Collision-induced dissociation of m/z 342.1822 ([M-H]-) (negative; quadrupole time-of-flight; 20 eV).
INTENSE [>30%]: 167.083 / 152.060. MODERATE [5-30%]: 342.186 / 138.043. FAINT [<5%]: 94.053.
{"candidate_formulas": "C19H25N3O3 (-0.3 ppm), C10H30N7O2PS (-7.2 ppm), C15H21N9O (+7.5 ppm); 37 CHNOPSFCl formulas within 10 ppm", "formula": "C19H25N3O3", "precursor_ion": "C19H24N3O3-", "fragments": "167.083 C8H11N2O2-, 152.060 C7H8N2O2-, 138.043 C6H6N2O2-", "smiles": "CCOC(=O)c1cc(NC(=O)NC(C)CCc2ccccc2)cn1C"}
